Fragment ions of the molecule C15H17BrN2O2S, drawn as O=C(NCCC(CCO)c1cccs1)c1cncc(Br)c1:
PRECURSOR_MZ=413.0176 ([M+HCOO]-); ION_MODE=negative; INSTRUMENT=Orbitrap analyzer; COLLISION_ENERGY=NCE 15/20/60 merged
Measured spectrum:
367.0120: 999 | 78.9187: 630 | 44.9979: 110 | 41.9983: 204
